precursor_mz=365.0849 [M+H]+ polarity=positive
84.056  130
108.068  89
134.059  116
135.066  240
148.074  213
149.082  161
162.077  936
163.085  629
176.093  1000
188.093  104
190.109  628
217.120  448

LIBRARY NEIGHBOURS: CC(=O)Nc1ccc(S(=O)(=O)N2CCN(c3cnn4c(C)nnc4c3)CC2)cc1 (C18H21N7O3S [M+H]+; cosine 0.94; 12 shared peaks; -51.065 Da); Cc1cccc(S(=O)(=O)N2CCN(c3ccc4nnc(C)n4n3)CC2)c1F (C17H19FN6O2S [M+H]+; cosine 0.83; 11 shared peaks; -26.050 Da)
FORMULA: C14H16N6O2S2
PRECURSOR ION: C14H17N6O2S2+
FRAGMENTS: 217.120 C10H13N6+; 190.109 C9H12N5+; 176.093 C8H10N5+; 163.085 C7H9N5+; 162.077 C7H8N5+
SMILES: c1(C)nnc2cc(N3CCN(S(=O)(=O)c4cccs4)CC3)cnn12
NAME: 1-{3-METHYL-[1,2,4]TRIAZOLO[4,3-B]PYRIDAZIN-7-YL}-4-(THIOPHENE-2-SULFONYL)PIPERAZINE
INSTRUMENT: Orbitrap ID-X
COLLISION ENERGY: NCE 60
